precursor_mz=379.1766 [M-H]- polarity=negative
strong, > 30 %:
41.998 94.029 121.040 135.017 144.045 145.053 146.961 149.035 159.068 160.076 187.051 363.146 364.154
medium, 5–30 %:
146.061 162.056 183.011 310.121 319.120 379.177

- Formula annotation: C21H24N4O3
- Structure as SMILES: O1CCN(c2cccc(CNC(=O)c3ccc4c(c3)NC(=O)C4(C)C)n2)CC1
- Compound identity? 3,3-dimethyl-N-{[6-(morpholin-4-yl)pyridin-2-yl]methyl}-2-oxo-2,3-dihydro-1H-indole-6-carboxamide
- Instrument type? Orbitrap ID-X
- Which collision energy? NCE 60
